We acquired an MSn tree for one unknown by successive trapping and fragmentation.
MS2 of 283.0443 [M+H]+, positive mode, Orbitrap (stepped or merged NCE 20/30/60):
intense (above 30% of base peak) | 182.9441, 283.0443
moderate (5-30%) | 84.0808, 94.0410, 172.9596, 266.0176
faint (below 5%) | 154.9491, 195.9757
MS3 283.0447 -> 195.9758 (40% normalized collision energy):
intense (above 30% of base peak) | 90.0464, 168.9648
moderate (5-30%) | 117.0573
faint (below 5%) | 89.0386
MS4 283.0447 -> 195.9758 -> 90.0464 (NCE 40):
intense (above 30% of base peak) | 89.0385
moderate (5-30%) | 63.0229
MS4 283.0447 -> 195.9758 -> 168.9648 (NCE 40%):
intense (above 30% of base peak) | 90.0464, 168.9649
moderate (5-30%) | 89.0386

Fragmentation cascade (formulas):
C12H16BrN2O+ -(C4H9NO)-> C8H7BrN+ -(CHN)-> C7H6Br+
State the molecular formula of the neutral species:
C12H15BrN2O
Elucidated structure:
c1cc(C(=O)N2CCC(CN)C2)ccc1Br
